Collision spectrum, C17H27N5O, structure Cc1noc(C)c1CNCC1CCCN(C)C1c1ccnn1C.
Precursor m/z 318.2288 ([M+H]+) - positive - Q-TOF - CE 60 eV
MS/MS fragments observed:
[68.0497, 78] <C4H6N+>,[84.0811, 16] <C5H10N+>,[95.0607, 100] <C5H7N2+>,[98.0967, 26] <C6H12N+>,[110.0603, 32] <C6H8NO+>,[121.0765, 18] <C7H9N2+>,[133.0764, 18] <C8H9N2+>,[149.1076, 26] <C9H13N2+>
